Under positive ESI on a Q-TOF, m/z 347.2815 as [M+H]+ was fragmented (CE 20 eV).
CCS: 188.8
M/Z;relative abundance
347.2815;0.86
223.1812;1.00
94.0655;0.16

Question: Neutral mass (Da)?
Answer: 346.2733
Question: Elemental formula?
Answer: C20H34N4O
Question: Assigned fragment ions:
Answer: 223.1812 C13H23N2O+; 94.0655 C6H8N+
Question: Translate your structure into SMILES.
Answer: CN(Cc1cccn1C)C(=O)NC1CCN(CC2CCCCC2)CC1
